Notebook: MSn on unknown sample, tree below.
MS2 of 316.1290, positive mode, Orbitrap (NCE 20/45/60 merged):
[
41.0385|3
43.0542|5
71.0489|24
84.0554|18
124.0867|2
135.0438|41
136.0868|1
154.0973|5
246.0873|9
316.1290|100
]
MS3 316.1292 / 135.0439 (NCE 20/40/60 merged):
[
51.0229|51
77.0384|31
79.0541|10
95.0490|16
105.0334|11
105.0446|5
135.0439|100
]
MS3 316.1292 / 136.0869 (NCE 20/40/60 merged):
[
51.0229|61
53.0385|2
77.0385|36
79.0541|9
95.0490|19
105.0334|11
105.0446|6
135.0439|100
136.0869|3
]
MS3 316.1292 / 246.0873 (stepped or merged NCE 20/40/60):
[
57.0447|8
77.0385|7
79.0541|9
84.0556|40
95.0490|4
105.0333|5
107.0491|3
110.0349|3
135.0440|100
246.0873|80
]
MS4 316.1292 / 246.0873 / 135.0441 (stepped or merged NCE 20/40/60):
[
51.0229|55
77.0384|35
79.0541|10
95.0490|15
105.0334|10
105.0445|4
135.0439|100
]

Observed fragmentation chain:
C16H18N3O4+, minus C8H11N3O2 gives C8H7O2+
C16H18N3O4+, minus C9H8O4 gives C7H10N3+
C16H18N3O4+, minus C4H6O gives C12H12N3O3+, minus C4H5N3O gives C8H7O2+
ADDUCT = [M+H]+
FORMULA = C16H17N3O4
SMILES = O=C(Cc1ccc2c(c1)OCO2)Nc1cnn(C2CCOC2)c1
